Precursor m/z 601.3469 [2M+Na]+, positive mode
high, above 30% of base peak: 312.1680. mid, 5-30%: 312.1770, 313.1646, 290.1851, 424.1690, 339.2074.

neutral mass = 289.1790
formula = C16H23N3O2
rdbe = 7
instrument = Bruker timsTOF Pro 2
collision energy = 20 eV
ccs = 245.6
